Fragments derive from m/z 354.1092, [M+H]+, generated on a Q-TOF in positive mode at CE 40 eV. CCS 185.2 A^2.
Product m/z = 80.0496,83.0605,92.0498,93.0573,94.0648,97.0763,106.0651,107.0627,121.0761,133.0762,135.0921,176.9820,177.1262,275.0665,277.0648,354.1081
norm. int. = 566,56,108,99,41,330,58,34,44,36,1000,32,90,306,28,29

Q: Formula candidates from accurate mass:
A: C16H17F2N3O2S (+2.7 ppm), C10H22ClF2N3O4S (+9.0 ppm), C14H11N9O3 (+9.7 ppm); 93 CHNOPSFCl formulas within 10 ppm
Q: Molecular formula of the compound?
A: C16H17F2N3O2S
Q: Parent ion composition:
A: C16H18F2N3O2S+
Q: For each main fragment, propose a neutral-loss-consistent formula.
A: 135.0921 C8H11N2+; 97.0763 C5H9N2+; 80.0496 C5H6N+
Q: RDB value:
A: 9
Q: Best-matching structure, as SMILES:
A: O=S(=O)(c1ccc(F)c(F)c1)N1CCN(Cc2ccncc2)CC1
